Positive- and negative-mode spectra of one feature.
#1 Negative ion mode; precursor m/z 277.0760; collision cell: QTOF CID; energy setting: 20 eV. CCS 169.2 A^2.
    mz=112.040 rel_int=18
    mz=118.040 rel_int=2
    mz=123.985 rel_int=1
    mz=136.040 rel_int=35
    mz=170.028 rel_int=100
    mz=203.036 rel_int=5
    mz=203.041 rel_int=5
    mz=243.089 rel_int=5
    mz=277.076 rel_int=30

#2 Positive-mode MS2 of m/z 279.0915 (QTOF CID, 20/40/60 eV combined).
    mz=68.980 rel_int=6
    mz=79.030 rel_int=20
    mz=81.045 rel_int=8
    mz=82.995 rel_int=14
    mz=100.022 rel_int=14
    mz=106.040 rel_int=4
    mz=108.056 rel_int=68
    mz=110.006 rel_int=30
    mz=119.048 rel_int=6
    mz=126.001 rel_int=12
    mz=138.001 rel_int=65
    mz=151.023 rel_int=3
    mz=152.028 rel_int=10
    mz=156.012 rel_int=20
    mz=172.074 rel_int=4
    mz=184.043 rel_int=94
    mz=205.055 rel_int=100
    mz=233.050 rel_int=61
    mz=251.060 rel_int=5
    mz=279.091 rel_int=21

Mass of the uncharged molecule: 278.0833 from 277.0760 as [M-H]-, 278.0842 from 279.0915 as [M+H]+.
What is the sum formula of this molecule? C12H14N4O2S. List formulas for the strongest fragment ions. from the [M-H]- precursor, 203.041 C9H7N4S-; 170.028 C7H8NO2S-. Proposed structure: CCOC(=O)c1nc(CNc2cnccn2)sc1C.
